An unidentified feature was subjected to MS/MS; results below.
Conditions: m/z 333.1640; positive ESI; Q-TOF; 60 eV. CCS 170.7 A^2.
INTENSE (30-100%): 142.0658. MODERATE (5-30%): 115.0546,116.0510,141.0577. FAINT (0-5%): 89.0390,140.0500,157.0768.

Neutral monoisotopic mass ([M+H]+): 333.1640 - 1.0073 = 332.1567 Da
Formula: C18H24N2O2S, +2.6 ppm, RDBE 8 (one of 53 candidates at 10 ppm).
What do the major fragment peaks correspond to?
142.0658 C10H8N+, loss of C8H17NO2S
141.0577 C10H7N+, loss of C8H18NO2S
Structural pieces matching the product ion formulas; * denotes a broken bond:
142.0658 *Cc1cccc2cccnc12
141.0577 *Cc1cccc2cccnc12
The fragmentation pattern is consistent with CN(Cc1cccc2cccnc12)C1CCCCC1S(C)(=O)=O, formula C18H24N2O2S.
Exact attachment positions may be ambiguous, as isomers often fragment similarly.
